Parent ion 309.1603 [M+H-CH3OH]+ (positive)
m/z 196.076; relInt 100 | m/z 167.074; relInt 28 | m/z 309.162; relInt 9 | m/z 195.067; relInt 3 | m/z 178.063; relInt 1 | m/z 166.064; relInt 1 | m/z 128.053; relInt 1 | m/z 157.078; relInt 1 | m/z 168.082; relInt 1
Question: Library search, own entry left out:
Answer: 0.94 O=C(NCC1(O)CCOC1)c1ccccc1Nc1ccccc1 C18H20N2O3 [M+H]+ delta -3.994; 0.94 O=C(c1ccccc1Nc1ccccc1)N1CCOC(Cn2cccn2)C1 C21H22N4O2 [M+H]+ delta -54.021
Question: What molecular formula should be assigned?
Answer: C20H24N2O3
Question: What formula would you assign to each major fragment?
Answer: 196.076 C13H10NO+; 195.067 C13H9NO+; 167.074 C12H9N+
Question: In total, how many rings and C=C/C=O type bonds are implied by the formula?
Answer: 10
Question: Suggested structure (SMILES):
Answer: COC1(CNC(=O)c2ccccc2Nc2ccccc2)CCOCC1
Question: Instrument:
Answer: Bruker timsTOF Pro 2
Question: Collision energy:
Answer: 20/40/60 eV combined
Question: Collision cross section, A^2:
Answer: 181.8
